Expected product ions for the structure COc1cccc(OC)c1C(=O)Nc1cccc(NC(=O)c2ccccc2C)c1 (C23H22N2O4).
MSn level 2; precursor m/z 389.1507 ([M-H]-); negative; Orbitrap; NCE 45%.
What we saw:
41.9980; 0.027 CNO- / 61.9878; 0.042 / 93.0342; 0.025 C6H5O- / 108.0212; 0.112 / 123.0446; 0.062 C7H7O2- / 133.0402; 0.029 C7H5N2O- / 135.0083; 0.028 / 137.0605; 0.034 C8H9O2- / 159.0198; 0.058 C8H3N2O2- / 251.0827; 1.000 C15H11N2O2- / 389.1514; 0.027 C23H21N2O4-
